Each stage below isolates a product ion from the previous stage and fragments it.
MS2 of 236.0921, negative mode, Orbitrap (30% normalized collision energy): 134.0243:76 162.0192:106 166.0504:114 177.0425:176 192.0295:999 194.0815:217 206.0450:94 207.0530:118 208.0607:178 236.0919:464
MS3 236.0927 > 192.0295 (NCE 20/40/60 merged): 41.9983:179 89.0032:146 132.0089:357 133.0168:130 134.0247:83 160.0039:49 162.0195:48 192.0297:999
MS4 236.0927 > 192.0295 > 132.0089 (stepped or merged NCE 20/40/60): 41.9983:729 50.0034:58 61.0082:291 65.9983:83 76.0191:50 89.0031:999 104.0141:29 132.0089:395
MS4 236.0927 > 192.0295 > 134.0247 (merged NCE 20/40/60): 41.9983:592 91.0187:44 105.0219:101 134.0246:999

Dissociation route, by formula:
C12H14NO4- -(C3H8)-> C9H6NO4- -(C2H4O2)-> C7H2NO2-
C12H14NO4- -(C3H8)-> C9H6NO4- -(C2H2O2)-> C7H4NO2-
Ionized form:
[M-H]-
Best-fit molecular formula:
C12H15NO4
Any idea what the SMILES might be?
C(C)(=O)Nc1ccc(C(=O)OC)c(OCC)c1
Name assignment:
Ethopabate
